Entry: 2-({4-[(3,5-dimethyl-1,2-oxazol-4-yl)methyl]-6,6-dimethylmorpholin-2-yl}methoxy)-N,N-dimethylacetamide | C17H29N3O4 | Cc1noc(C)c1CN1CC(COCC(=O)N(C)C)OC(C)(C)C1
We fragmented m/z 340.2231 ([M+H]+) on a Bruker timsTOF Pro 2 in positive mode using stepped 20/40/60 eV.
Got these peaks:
<mass_to_charge>68.051 84.082 86.061 104.072 110.061 110.097 126.092 128.108 229.156 230.163 231.171 340.224</mass_to_charge>
<relInt>6 2 4 4 48 4 14 4 4 4 93 100</relInt>
<label>"C4H6N+" "C5H10N+" "C4H8NO+" "C4H10NO2+" "C6H8NO+" "C7H12N+" "C7H12NO+" "C7H14NO+" "C11H21N2O3+" "" "C11H23N2O3+" "C17H30N3O4+"</label>
